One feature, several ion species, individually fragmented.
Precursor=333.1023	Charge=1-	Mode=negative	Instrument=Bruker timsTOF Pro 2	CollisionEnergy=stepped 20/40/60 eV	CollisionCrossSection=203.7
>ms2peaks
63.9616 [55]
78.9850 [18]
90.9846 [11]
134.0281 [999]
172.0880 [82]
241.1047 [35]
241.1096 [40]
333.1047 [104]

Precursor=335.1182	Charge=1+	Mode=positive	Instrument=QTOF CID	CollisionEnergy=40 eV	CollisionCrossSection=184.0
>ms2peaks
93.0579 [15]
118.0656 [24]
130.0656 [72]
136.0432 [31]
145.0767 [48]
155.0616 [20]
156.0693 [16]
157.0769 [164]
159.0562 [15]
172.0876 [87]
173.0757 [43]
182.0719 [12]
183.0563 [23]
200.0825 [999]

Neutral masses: 334.1096 from 333.1023 as [M-H]-; 334.1109 from 335.1182 as [M+H]+.
Formula	C15H18N4O3S
Fragments	from the [M+H]+ precursor, 200.0825 C11H10N3O+, 172.0876 C10H10N3+, 157.0769 C10H9N2+, 145.0767 C9H9N2+, 136.0432 C4H10NO2S+
Smiles	Cc1c(NC(=O)N2CCS(=O)(=O)CC2)cnn1-c1ccccc1
Name	N-(5-methyl-1-phenyl-1H-pyrazol-4-yl)-1,1-dioxo-1lambda6-thiomorpholine-4-carboxamide
